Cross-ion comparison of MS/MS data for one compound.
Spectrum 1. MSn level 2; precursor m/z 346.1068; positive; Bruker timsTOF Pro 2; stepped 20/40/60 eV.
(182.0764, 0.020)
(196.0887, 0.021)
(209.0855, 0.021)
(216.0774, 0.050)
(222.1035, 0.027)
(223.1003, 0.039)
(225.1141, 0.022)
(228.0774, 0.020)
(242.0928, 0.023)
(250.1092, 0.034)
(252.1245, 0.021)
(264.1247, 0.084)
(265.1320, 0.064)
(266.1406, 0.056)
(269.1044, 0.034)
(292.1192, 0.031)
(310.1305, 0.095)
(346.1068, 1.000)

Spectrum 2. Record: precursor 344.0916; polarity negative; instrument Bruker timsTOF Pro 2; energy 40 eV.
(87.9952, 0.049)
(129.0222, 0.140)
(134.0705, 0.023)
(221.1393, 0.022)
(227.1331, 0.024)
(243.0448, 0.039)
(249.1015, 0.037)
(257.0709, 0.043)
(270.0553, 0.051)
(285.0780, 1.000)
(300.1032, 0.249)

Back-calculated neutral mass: 345.0995 from 346.1068 as [M+H]+, 345.0989 from 344.0916 as [M-H]-.
1. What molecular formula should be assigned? C16H16ClN5O2
2. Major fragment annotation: from the [M+H]+ precursor, 310.1305 C16H16N5O2+; 266.1406 C15H16N5+; 265.1320 C15H15N5+; 264.1247 C15H14N5+; 216.0774 C11H10N3O2+
3. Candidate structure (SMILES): Cc1nn(C)c(C=Cc2cc(C(=O)O)c3c(C)nn(C)c3n2)c1Cl
